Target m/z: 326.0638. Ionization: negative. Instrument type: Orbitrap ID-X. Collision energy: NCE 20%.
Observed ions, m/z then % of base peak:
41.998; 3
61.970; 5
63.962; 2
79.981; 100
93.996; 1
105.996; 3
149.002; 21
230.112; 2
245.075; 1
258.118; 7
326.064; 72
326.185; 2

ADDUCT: [M-H]-
FORMULA: C13H17N3O3S2
SMILES: Cc1ccc(C)n1-c1sccc1C(=O)NCCS(N)(=O)=O
